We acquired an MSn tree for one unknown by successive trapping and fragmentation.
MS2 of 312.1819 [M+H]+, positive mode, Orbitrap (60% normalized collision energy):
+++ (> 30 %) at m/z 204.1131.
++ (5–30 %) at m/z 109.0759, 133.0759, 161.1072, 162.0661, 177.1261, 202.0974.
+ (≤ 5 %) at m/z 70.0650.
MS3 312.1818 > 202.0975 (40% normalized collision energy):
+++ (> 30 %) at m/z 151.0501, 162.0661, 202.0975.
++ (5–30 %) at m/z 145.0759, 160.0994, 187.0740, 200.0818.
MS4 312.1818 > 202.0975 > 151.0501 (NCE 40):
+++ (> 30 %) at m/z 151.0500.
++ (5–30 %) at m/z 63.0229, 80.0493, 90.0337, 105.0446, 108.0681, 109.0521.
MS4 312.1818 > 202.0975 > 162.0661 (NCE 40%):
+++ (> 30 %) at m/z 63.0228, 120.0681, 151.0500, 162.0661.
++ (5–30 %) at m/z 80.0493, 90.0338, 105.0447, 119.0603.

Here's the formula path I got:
C17H22N5O+ -(C6H10N2)-> C11H12N3O+ -(C3H4)-> C8H8N3O+
FORMULA: C17H21N5O
SMILES: c1cnc(N2CCCC2)cc1CNC(=O)c1cc(CC)ncn1
